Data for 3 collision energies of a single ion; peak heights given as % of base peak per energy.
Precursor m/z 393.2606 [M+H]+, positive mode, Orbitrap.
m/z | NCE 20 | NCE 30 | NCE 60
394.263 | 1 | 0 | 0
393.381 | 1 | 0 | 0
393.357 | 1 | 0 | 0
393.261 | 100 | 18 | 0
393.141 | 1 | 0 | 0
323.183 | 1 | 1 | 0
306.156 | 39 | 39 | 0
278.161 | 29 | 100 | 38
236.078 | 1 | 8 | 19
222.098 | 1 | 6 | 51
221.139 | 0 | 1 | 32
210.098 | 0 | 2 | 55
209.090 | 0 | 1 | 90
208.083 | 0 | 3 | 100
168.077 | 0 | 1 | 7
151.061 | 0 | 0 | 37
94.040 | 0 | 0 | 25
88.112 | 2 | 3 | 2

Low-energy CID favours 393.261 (C19H33N6O3+), whereas high-energy CID favours 208.083 (C8H10N5O2+).
fragments	306.156 C14H20N5O3+; 278.161 C13H20N5O2+; 236.078 C9H10N5O3+; 222.098 C9H12N5O2+; 210.098 C8H12N5O2+; 209.090 C8H11N5O2+; 208.083 C8H10N5O2+; 151.061 C6H7N4O+
formula	C19H32N6O3
class	Imidazopyrimidines / Purines and purine derivatives
smiles	O=c1n(C)c(=O)c2c(nc(NCCC(C)C)n2CC(=O)NCCC(C)C)n1C
